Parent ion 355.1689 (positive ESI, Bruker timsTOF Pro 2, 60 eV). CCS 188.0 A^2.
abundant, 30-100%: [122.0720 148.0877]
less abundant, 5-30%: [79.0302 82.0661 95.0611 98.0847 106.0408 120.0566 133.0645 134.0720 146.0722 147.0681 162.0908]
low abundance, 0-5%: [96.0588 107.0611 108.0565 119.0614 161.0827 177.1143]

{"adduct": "[M+H]+", "neutral_mass": "354.1604", "fragments": "98.0847 C5H10N2+, 82.0661 C5H8N+", "formula": "C18H19FN6O", "smiles": "Cc1cc(-c2noc(CN3CCN(c4cnccn4)CC3)n2)ccc1F"}
